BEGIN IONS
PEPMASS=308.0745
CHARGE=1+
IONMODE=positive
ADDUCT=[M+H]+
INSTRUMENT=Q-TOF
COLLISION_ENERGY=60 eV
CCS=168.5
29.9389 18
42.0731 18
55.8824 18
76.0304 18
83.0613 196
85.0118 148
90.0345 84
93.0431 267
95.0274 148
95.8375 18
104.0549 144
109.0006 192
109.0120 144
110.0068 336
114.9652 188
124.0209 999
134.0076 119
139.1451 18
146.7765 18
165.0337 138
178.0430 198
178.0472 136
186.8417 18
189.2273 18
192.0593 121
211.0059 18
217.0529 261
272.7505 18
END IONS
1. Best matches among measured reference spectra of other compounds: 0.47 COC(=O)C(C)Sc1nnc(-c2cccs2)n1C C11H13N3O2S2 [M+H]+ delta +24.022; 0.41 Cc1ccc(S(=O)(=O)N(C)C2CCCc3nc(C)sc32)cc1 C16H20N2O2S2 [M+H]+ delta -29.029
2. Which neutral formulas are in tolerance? C11H13N7S2 (-0.5 ppm), C12H19Cl2N3S (-1.5 ppm), C10H14F5NO2S (+2.2 ppm), C10H10ClN9O (-8.0 ppm), C15H17NO2S2 (-9.3 ppm); 59 CHNOPSFCl formulas within 10 ppm
3. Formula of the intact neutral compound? C11H13N7S2
4. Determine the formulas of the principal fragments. 85.0118 C4H5S+
5. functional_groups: thioether; thiophene
6. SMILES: Cn1c(SCCCc2nnn[nH]2)nnc1-c1cccs1
